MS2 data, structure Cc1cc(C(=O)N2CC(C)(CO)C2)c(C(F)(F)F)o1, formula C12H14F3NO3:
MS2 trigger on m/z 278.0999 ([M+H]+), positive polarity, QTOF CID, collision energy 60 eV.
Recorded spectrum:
INTENSE, 30-100%: 134.024,121.026,106.029,101.020,79.018,78.034 | MODERATE, 5-30%: 177.017,156.026,149.021,131.031,127.020,99.024,92.050,83.029,75.004,71.029
CCS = 154.4
